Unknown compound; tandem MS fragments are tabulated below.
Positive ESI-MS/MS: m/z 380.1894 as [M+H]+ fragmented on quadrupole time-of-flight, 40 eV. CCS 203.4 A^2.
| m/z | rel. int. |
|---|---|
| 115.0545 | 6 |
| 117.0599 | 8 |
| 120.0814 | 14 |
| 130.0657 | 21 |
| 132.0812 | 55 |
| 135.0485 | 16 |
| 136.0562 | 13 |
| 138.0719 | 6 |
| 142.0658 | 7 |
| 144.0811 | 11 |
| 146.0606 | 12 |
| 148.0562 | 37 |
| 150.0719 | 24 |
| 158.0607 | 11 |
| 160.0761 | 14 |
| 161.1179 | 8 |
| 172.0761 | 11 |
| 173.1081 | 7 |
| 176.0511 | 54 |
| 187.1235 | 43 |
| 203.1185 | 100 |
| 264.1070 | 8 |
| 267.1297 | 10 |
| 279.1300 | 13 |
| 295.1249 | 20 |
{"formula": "C21H22FN5O", "groups": "amide; tertiary amine; benzene ring; aryl fluoride", "smiles": "Fc1ccc(-n2cc(C(=O)Nc3cccc4c3CCN(CC)C4)nn2)c(C)c1"}
